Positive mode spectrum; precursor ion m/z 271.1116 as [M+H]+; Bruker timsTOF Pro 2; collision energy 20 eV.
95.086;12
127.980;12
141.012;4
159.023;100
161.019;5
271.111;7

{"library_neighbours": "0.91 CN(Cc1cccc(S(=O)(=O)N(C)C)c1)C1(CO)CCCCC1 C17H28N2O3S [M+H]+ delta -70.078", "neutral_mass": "270.1038", "candidate_formulas": "C12H16ClFN4 (-1.6 ppm), C12H18N2O3S (+1.9 ppm), C10H20F2N2S2 (+2.7 ppm), C11H20ClFO4 (+3.4 ppm), C12H21ClF2S (+8.4 ppm); 27 CHNOPSFCl formulas within 10 ppm", "formula": "C12H18N2O3S", "fragments": "159.023 C5H7N2O2S+, 141.012 C5H5N2OS+, 127.980 C4H2NO2S+, 95.086 C7H11+", "smiles": "CN(C(=O)c1csc(=O)[nH]1)C1CCC(CO)CC1"}
